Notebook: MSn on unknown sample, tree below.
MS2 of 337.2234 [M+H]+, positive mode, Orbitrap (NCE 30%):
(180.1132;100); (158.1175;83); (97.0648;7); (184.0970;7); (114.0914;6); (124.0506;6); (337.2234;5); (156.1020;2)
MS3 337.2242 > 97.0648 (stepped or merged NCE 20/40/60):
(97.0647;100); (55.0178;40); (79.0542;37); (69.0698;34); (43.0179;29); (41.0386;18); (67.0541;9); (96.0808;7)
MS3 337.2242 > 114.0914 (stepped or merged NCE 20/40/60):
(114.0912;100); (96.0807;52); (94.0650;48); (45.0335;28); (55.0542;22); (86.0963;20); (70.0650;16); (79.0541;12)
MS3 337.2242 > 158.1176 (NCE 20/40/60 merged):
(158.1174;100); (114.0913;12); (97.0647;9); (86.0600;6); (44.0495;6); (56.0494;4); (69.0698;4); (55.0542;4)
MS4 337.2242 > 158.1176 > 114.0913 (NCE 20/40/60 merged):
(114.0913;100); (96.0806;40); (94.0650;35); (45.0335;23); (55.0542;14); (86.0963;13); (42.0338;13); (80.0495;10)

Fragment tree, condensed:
C17H29N4O3+ -(C11H20N4O2)-> C6H9O+
C17H29N4O3+ -(C11H17N3O2)-> C6H12NO+
C17H29N4O3+ -(C9H13N3O)-> C8H16NO2+ -(C2H4O)-> C6H12NO+
- State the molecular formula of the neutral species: C17H28N4O3
- Assigned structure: CCCCn1ncc(NC(=O)N2CCOCC2C2CCCO2)c1C
